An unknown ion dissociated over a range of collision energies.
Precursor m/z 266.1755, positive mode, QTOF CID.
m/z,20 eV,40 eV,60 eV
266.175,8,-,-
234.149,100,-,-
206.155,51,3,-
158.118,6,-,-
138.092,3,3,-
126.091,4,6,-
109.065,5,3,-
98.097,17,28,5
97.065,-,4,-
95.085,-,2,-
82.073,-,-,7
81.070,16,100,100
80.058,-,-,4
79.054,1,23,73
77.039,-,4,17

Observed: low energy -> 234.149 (C14H20NO2+) base peak; high energy -> 81.070 (C6H9+) base peak.
adduct	[M+H]+
fragments	234.149 C14H20NO2+, 206.155 C13H20NO+, 98.097 C6H12N+, 81.070 C6H9+, 79.054 C6H7+, 77.039 C6H5+
formula	C15H23NO3
smiles	COC(=O)C1(CNC(=O)C2CC=CCC2)CCCC1
